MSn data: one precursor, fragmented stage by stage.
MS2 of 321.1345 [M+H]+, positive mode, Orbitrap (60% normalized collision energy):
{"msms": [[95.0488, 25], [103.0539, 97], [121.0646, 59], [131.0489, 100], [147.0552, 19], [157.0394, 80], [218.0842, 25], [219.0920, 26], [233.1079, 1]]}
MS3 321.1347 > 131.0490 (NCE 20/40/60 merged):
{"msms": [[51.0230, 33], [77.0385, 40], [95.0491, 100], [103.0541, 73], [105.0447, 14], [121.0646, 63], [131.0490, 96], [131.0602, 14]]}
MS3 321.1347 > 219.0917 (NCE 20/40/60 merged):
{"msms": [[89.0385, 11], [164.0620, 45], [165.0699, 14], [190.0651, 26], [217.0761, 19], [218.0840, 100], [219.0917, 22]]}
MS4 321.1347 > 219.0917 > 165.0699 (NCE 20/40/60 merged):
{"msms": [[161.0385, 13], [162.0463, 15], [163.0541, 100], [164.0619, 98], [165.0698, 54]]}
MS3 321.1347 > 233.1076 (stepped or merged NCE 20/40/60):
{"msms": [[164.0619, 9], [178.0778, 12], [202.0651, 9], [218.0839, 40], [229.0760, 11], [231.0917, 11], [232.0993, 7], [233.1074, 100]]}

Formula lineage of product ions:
C18H17N4O2+ -(C9H10N4O)-> C9H7O+
Formula	C18H16N4O2
Name	N-[2-(3-carbamoylphenyl)ethyl]quinoxaline-6-carboxamide
Smiles	c12cc(C(=O)NCCc3cccc(C(N)=O)c3)ccc1nccn2
